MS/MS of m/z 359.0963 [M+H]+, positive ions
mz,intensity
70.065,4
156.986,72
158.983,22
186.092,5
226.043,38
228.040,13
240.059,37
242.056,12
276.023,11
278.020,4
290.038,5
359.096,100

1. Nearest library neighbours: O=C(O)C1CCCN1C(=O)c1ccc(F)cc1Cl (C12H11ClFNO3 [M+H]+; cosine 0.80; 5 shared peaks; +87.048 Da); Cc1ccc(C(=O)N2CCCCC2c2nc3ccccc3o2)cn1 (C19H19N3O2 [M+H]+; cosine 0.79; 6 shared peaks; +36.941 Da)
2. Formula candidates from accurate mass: C16H19FO6S (+1.1 ppm), C19H16ClFN2O2 (+1.6 ppm), C20H19FOS2 (+8.1 ppm); 124 CHNOPSFCl formulas within 10 ppm
3. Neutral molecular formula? C19H16ClFN2O2
4. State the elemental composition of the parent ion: C19H17ClFN2O2+
5. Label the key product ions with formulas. 240.059 C12H12ClFNO+, 226.043 C11H10ClFNO+, 156.986 C7H3ClFO+, 70.065 C4H8N+
6. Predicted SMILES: O=C(c1ccc(Cl)cc1F)N1CCCCC1c1nc2ccccc2o1
7. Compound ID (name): 2-[1-(4-chloro-2-fluorobenzoyl)piperidin-2-yl]-1,3-benzoxazole
8. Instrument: Bruker timsTOF Pro 2
9. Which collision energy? 20 eV
10. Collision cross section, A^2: 181.8
